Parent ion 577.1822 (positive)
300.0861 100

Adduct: [2M+Na]+
Formula: C15H11N5O
Instrument: Bruker timsTOF Pro 2
Collision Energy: 40 eV
Ccs: 285.7
